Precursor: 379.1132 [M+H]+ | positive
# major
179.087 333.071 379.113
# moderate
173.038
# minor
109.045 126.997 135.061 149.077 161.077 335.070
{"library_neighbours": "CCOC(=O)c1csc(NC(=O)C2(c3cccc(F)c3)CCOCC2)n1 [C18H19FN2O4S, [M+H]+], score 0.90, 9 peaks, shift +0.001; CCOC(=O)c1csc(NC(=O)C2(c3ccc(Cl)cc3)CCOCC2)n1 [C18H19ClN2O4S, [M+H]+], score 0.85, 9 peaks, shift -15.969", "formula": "C18H19FN2O4S", "fragments": "333.071 C16H14FN2O3S+, 179.087 C11H12FO+, 149.077 C10H10F+, 109.045 C7H6F+", "diagnostic_ions": "109.045 = fluorobenzyl", "smiles": "CCOC(=O)c1csc(NC(=O)C2(c3ccc(F)cc3)CCOCC2)n1", "instrument": "Bruker timsTOF Pro 2", "collision_energy": "20 eV", "ccs": "190.8"}
